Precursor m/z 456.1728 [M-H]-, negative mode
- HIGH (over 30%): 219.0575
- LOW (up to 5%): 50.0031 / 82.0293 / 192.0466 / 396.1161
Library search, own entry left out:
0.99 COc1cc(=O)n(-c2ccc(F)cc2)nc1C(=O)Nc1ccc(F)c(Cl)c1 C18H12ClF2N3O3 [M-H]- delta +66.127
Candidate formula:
C27H24FN3O3
PRECURSOR_FORMULA:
C27H23FN3O3-
Give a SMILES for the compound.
COc1cc(=O)n(-c2ccc(F)cc2)nc1C(=O)NCCC(c1ccccc1)c1ccccc1
Instrument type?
Orbitrap ID-X
Energy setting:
NCE 20
